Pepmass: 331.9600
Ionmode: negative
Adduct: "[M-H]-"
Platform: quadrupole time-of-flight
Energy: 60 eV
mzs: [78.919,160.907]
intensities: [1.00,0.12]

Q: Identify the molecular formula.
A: C11H12BrNO4S
Q: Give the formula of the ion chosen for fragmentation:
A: C11H11BrNO4S-
Q: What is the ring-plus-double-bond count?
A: 6
Q: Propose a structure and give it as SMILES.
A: O=C(O)CC1CN(C(=O)c2sccc2Br)CCO1
Q: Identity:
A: 2-[4-(3-bromothiophene-2-carbonyl)morpholin-2-yl]acetic acid
